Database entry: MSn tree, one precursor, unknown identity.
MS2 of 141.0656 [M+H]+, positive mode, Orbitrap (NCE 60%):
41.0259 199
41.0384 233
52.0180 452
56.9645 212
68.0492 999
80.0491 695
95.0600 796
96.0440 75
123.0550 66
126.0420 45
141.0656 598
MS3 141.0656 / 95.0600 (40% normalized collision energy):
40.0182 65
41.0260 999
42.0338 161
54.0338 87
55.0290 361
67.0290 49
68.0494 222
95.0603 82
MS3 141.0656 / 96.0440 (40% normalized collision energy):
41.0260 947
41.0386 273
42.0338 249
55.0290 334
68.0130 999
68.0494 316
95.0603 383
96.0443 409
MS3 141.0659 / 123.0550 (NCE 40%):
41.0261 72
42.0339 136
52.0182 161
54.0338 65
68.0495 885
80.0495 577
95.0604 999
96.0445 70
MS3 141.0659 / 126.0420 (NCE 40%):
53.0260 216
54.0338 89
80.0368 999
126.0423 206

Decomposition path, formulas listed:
C6H9N2O2+, minus CH2O2 gives C5H7N2+
C6H9N2O2+, minus CH3NO gives C5H6NO+
C6H9N2O2+, minus H2O gives C6H7N2O+
C6H9N2O2+, minus CH3 gives C5H6N2O2+
formula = C6H8N2O2
smiles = CCc1ncc(C(=O)O)[nH]1
